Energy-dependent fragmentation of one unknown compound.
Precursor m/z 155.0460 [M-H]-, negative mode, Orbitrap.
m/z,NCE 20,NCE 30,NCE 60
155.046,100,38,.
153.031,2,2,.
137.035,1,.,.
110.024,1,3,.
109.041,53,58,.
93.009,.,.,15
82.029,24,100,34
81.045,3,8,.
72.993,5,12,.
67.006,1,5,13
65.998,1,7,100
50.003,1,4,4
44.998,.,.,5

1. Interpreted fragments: 109.041 C5H5N2O-; 93.009 C4HN2O-; 82.029 C4H4NO-; 72.993 C2HO3-
2. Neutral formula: C6H8N2O3
3. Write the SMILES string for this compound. Cn1cc(C(O)C(=O)O)cn1
4. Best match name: 2-hydroxy-2-(1-methyl-1H-pyrazol-4-yl)acetic acid
